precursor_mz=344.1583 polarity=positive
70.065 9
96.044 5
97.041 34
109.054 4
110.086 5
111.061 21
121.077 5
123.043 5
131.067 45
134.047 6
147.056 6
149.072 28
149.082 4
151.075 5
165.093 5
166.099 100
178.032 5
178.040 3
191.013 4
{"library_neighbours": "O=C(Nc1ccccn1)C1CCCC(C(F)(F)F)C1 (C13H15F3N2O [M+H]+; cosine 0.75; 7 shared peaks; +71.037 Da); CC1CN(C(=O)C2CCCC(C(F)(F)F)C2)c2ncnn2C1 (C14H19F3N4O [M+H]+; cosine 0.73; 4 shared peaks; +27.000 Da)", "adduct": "[M+H]+", "formula": "C16H20F3N3O2", "fragments": "134.047 C7H6N2O+, 131.067 C7H9F2+, 111.061 C7H8F+, 96.044 C5H6NO+, 70.065 C4H8N+", "diagnostic_ions": "70.065 = pyrrolinium (proline/pyrrolidine immonium)", "groups": "amide; pyrrolidine; trifluoromethyl", "smiles": "O=C(C1CCCC(C(F)(F)F)C1)N1CCCC1c1ccc(O)nn1", "instrument": "Bruker timsTOF Pro 2", "collision_energy": "40 eV", "ccs": "252.7"}
